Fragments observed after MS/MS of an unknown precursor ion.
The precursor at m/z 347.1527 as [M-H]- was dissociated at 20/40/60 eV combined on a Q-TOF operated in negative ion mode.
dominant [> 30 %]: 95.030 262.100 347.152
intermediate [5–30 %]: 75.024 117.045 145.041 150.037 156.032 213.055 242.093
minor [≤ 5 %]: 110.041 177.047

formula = C17H21FN4O3
smiles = CCN(CC(=O)NC(C)C)C(=O)c1nn(-c2ccccc2F)cc1O
